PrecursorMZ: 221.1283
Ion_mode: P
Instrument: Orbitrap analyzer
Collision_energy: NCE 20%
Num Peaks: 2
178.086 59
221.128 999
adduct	[M+H]+
formula	C12H16N2O2
class	Piperazines
smiles	c1cc2c(c(N3CCNCC3)c1)OCCO2
name	Eltoprazine
